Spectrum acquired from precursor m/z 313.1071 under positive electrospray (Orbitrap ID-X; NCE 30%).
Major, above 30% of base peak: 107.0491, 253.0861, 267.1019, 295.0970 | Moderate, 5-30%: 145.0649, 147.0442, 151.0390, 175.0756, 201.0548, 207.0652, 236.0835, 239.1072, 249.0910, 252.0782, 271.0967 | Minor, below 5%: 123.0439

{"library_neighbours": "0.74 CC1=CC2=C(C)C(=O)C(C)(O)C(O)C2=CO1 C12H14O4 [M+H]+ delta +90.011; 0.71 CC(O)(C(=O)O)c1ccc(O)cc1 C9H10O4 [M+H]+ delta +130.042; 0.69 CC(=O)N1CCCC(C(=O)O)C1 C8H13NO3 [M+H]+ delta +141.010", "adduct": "[M+H]+", "formula": "C18H16O5", "neutral_losses": "H2O (water) to 295.0970, CH2O2 (formic acid (or H2O + CO)) to 267.1019", "class": "Phenols / Methoxyphenols", "smiles": "COc1ccc(C2=CC(=O)OC2Cc2ccc(O)cc2)c(O)c1", "name": "Puerol B"}
